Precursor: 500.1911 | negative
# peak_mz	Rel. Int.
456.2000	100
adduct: [M-H]-
formula: C25H26F3N5O3
precursor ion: C25H25F3N5O3-
fragments: 456.2000 C24H25F3N5O-
neutral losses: CO2 (carbon dioxide) to 456.2000
class: Benzene and substituted derivatives / Anilides
smiles: CN(C)c1nc(Cc2ccc(NC(=O)c3ccc(C(F)(F)F)cc3)cc2)nc(N(C)C)c1CC(=O)O
instrument: Orbitrap ID-X
collision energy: NCE 15%
